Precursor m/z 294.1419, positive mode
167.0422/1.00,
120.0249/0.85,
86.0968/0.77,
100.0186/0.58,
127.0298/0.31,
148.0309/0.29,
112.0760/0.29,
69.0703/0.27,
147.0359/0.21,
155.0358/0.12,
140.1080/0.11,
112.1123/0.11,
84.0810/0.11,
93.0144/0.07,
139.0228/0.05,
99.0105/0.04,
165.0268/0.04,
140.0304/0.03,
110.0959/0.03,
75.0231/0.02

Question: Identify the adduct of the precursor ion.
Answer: [M+H]+
Question: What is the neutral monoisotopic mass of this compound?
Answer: 293.1340
Question: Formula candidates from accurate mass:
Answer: C7H19ClF3N7 (+1.3 ppm), C15H17F2N3O (+2.2 ppm), C14H22ClF2NO (-4.0 ppm), C9H20ClN7O2 (-7.1 ppm), C12H21F2N3OS (-9.3 ppm); 20 CHNOPSFCl formulas within 10 ppm
Question: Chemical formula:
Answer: C15H17F2N3O
Question: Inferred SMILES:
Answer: N#Cc1cc(F)c(NCCC(=O)N2CCCCC2)c(F)c1
Question: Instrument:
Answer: Bruker timsTOF Pro 2
Question: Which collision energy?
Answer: 60 eV
Question: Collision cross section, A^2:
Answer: 169.6
